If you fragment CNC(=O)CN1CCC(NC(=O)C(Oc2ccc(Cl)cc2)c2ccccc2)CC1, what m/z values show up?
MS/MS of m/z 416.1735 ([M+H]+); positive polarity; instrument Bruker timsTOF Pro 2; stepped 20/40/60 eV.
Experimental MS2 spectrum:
strong (>30%): 289.1791 416.1744
medium (5-30%): 94.0659 96.0815 113.1083 118.0424 127.0876 146.0976 153.1034 155.1189 188.1082 231.1501 260.1766 288.1713 357.1373
weak (<5%): 90.0471
CCS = 207.1
